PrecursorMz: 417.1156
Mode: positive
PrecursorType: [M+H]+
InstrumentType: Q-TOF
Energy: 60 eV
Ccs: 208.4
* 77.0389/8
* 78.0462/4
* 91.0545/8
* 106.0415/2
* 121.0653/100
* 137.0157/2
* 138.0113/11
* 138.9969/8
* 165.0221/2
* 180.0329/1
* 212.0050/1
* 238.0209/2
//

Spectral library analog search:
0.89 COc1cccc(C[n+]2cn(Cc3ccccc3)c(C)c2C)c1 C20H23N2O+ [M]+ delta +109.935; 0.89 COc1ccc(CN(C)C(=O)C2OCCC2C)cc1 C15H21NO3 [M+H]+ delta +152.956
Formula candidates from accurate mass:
C23H14F2N4O2 (-0.4 ppm), C20H21ClN4O2S (+2.3 ppm), C21H13F5N4 (+5.5 ppm), C11H19F6N4O4P (+8.4 ppm); 236 CHNOPSFCl formulas within 10 ppm
Which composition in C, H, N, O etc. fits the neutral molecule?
C20H21ClN4O2S
Assign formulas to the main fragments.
121.0653 C8H9O+; 91.0545 C7H7+; 78.0462 C6H6+; 77.0389 C6H5+
Motif-indicating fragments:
121.0653 = methoxybenzyl, 91.0545 = benzyl/tropylium, 77.0389 = phenyl
Key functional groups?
amide, methoxy, thioether, benzene ring, aryl chloride
Structural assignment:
c1cc(-c2nnc(SCC(=O)NCc3ccc(OC)cc3)n2CC)ccc1Cl
